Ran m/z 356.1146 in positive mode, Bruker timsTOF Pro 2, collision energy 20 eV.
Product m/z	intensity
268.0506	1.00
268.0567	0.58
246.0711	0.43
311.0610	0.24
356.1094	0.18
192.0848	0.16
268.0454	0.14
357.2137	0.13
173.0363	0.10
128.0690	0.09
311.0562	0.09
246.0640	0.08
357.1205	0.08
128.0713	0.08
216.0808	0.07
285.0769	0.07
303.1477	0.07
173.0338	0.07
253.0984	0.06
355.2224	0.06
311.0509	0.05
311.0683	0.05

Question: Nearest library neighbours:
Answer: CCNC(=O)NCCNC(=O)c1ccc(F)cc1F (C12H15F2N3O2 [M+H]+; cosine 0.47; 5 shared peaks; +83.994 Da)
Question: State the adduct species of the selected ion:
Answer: [M+Na]+
Question: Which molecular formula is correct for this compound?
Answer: C15H19N5O2S
Question: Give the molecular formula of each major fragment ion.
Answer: 311.0562 C13H12N4NaO2S+, 268.0506 C12H11N3NaOS+, 246.0711 C12H12N3OS+
Question: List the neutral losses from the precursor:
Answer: C2H7N (dimethylamine or ethylamine) to 311.0562
Question: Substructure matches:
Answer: amide, imide, urea, thioether, benzene ring
Question: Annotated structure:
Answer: CCNC(=O)NC(=O)CSc1nnc(-c2ccccc2)n1CC
